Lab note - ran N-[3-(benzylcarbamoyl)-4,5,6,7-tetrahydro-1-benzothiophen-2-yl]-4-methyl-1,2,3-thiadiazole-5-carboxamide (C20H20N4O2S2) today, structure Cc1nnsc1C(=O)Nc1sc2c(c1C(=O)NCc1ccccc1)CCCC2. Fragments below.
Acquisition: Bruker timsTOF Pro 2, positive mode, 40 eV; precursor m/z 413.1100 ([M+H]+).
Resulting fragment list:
91.055 100 C7H7+
250.036 81
206.029 45
217.056 40
306.035 29 C13H12N3O2S2+
190.068 26
216.049 24 C12H10NOS+
252.051 23
236.021 18
219.071 9
252.035 9 C14H8N2OS+
313.101 8 C17H17N2O2S+
188.053 6 C11H10NS+
222.040 6
197.013 5
278.030 5
CCS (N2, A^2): 202.4
